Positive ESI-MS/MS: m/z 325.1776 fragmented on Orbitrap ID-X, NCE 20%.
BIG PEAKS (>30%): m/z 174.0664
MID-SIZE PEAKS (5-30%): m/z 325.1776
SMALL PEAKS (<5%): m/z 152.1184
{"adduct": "[M+H]+", "neutral_mass": "324.1699", "formula": "C17H20N6O", "precursor_ion": "C17H21N6O+", "fragments": "174.0664 C9H8N3O+", "groups": "urea; pyridine; piperidine; imidazole; pyrazole", "smiles": "Cc1cc(NC(=O)N2CCCC(c3cn[nH]c3)C2)cn2ccnc12"}
